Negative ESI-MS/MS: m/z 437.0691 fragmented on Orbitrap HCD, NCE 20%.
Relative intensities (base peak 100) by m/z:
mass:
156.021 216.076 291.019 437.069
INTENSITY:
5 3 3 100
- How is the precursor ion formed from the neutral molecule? [M-H]-
- Candidate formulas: C18H19ClN4O5S (-0.2 ppm), C9H20F5N4O6PS (+0.6 ppm), C21H15ClF4N2O2 (+1.3 ppm); 168 CHNOPSFCl formulas within 5 ppm
- Neutral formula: C18H19ClN4O5S
- SMILES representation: COc1ccc(Cl)cc1NS(=O)(=O)c1cc(-c2[nH]ncc2C(=O)N(C)C)oc1C
- What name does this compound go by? 5-{4-[(5-CHLORO-2-METHOXYPHENYL)SULFAMOYL]-5-METHYLFURAN-2-YL}-N,N-DIMETHYL-1H-PYRAZOLE-4-CARBOXAMIDE
